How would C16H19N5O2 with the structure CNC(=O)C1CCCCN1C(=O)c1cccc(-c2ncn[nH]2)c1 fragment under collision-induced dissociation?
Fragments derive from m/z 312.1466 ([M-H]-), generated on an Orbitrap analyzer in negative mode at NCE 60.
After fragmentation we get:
41.9981:11
97.0513:10
143.0484:38
144.0562:100
169.0513:13
172.0511:12
184.0147:21
251.0932:16
253.1090:51
255.1242:11
